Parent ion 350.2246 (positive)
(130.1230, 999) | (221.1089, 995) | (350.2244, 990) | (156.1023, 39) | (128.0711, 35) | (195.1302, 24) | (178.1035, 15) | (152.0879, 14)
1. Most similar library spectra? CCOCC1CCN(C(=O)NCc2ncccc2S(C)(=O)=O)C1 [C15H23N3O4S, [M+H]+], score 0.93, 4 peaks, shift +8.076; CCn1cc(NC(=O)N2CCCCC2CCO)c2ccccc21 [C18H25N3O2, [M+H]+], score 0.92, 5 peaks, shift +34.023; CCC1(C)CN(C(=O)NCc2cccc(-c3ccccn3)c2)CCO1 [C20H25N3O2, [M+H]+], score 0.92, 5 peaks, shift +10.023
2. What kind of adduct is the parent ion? [M+H]+
3. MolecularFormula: C19H28FN3O2
4. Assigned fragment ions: 221.1089 C12H14FN2O+; 156.1023 C8H14NO2+; 130.1230 C7H16NO+; 128.0711 C6H10NO2+
5. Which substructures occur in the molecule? alcohol, tertiary amine, urea, benzene ring, piperidine, pyrrolidine, aryl fluoride
6. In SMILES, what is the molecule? CN1CCC(NC(=O)N2CCCCC2CCO)C1c1ccc(F)cc1
7. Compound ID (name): N-[2-(4-fluorophenyl)-1-methylpyrrolidin-3-yl]-2-(2-hydroxyethyl)piperidine-1-carboxamide
8. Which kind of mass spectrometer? Bruker timsTOF Pro 2
9. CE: 20 eV
10. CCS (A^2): 186.0
